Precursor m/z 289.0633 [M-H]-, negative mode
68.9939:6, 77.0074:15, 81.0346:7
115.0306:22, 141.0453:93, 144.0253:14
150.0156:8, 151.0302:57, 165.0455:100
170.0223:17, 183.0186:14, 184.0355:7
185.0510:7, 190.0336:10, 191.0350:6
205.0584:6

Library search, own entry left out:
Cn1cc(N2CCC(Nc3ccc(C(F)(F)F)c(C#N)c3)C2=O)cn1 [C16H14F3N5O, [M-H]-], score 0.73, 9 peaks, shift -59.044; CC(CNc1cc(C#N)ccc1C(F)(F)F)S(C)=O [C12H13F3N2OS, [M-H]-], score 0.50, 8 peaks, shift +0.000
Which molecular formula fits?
C12H13F3N2OS
Formula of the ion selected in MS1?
C12H12F3N2OS-
Top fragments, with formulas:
170.0223 C8H3F3N-, 141.0453 C9H5N2-, 115.0306 C7H3N2-
Substructures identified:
aniline nitrogen, nitrile, benzene ring, trifluoromethyl
Identify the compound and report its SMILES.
O=S(C)CC(C)Nc1cc(C#N)ccc1C(F)(F)F
MS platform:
Bruker timsTOF Pro 2
CE:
60 eV
CCS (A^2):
156.8
